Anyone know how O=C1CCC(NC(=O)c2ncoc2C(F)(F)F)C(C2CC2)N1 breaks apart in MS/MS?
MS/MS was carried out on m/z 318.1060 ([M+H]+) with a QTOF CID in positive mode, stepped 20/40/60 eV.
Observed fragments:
(93.071) 0.29, (113.999) 0.25, (138.092) 0.88, (163.996) 1.00, (181.023) 0.23, (273.085) 0.50, (301.080) 0.62, (318.107) 0.26
